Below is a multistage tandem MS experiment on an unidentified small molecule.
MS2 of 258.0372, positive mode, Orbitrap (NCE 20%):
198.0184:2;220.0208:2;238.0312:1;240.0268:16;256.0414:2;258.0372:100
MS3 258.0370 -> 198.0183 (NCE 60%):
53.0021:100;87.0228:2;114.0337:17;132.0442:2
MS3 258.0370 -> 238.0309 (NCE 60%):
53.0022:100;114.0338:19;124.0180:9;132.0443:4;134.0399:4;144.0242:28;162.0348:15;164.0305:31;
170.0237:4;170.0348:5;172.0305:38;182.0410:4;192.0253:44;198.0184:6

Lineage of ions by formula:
C11H7F3NO3+ -(F3H3)-> C11H4NO3+
C11H7F3NO3+ -(FH)-> C11H6F2NO3+
adduct	[M+H]+
formula	C11H6F3NO3
smiles	c1(C(F)(F)F)cccc2c(=O)c(C(=O)O)c[nH]c12
